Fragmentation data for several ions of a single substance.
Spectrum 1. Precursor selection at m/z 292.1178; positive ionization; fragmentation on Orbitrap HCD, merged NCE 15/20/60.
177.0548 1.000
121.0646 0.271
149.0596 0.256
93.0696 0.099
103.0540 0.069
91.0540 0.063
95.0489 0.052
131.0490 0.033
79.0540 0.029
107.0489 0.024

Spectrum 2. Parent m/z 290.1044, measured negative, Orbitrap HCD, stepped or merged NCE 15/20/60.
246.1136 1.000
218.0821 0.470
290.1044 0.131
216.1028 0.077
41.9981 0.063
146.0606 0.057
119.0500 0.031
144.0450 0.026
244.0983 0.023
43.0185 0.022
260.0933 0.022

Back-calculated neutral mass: 291.1105 from 292.1178 as [M+H]+, 291.1117 from 290.1044 as [M-H]-.
Based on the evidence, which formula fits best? C15H17NO5
Major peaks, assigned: from the [M+H]+ precursor, 177.0548 C10H9O3+, 149.0596 C9H9O2+, 121.0646 C8H9O+, 103.0540 C8H7+, 93.0696 C7H9+
SMILES: O=C(NC(C(=O)O)c1ccc2c(c1)CCO2)C1CCCO1
